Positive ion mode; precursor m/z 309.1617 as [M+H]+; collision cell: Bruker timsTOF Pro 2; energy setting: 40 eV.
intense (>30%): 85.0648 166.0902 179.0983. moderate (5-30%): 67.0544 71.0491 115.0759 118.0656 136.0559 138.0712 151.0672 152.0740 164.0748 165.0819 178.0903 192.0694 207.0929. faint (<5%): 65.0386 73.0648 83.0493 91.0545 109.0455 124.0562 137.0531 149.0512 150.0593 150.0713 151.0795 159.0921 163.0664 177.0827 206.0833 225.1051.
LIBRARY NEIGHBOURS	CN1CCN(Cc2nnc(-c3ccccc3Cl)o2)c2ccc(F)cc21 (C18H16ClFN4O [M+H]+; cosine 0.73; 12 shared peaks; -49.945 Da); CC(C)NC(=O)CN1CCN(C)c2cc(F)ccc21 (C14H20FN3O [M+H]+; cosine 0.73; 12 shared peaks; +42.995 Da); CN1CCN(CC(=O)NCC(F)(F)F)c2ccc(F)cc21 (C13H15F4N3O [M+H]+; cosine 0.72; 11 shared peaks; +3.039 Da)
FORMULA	C16H21FN2O3
FRAGMENTS	179.0983 C10H12FN2+, 166.0902 C9H11FN2+, 165.0819 C9H10FN2+, 151.0672 C8H8FN2+, 136.0559 C8H7FN+, 118.0656 C8H8N+, 85.0648 C5H9O+, 67.0544 C5H7+
SMILES	CN1CCN(C(=O)COCC2CCCO2)c2ccc(F)cc21
